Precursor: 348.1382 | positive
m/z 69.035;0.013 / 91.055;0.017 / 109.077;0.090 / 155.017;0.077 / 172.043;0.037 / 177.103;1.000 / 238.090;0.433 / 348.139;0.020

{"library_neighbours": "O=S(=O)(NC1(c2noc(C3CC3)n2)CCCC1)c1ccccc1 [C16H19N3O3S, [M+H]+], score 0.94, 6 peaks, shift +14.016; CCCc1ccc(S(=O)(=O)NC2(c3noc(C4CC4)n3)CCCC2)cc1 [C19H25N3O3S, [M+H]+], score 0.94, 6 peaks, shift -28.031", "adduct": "[M+H]+", "formula": "C17H21N3O3S", "smiles": "Cc1ccc(S(=O)(=O)NC2(c3noc(C4CC4)n3)CCCC2)cc1", "instrument": "Bruker timsTOF Pro 2", "collision_energy": "20 eV", "ccs": "263.9"}
